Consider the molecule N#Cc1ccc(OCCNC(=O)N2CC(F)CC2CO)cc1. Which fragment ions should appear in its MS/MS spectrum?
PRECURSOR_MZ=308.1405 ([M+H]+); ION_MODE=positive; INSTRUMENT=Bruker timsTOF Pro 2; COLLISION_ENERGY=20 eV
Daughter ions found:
82.065 [3]
100.077 [3]
102.072 [19]
120.083 [100]
146.062 [32]
163.087 [16]
189.106 [2]
290.130 [4]
308.141 [30]
Collision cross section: 177.0
